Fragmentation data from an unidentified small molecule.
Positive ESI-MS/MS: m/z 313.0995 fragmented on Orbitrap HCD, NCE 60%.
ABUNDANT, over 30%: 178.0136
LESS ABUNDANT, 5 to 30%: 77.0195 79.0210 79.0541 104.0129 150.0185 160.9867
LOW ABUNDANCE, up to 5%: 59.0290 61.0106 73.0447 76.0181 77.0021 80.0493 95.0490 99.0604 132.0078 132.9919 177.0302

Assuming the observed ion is [M+H]+, M is 313.0995 - 1.0073 = 312.0922 Da.
Only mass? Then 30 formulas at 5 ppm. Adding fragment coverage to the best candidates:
C14H14F2N2O4 +0.2 ppm, 96%
C6H16ClF3N6O3 -0.7 ppm, 63%
C12H16F4N2OS +0.9 ppm, 95%
m/z 132.0078 cannot arise from C12H16F4N2OS, but from C14H14F2N2O4 it is readily C7H2NO2+.
Top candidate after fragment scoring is C14H14F2N2O4 at +0.2 ppm with RDBE 8.
Key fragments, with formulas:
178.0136 C8H4NO4+, loss of C6H11F2N
160.9867 C8HO4+, loss of C6H14F2N2
150.0185 C7H4NO3+, loss of C7H11F2NO
104.0129 C6H2NO+, loss of C8H13F2NO3
79.0541 C6H7+, loss of C8H8F2N2O4
77.0195 C3H3F2+, loss of C11H12N2O4
59.0290 C3H4F+, loss of C11H11FN2O4
Assign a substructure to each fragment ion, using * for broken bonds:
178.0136 *C(=O)c1cc2occ(C(=O)O)c2[nH]1
150.0185 *c1cc2occ(C(=O)O)c2[nH]1
104.0129 *c1cc2occ(*)c2[nH]1
77.0195 *C(*)(C)C(F)F
Spectrum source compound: C=CCC(C)(NC(=O)c1cc2occ(C(=O)O)c2[nH]1)C(F)F, C14H14F2N2O4.
